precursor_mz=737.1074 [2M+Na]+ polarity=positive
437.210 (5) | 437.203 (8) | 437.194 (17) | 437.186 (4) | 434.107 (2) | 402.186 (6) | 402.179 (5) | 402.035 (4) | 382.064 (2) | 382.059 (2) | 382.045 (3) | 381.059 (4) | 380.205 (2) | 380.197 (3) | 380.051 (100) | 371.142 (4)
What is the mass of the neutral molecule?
357.0606
Give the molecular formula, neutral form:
C17H15N3O2S2
What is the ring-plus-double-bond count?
12
MS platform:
Bruker timsTOF Pro 2
CE:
20/40/60 eV combined
CCS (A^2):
263.8
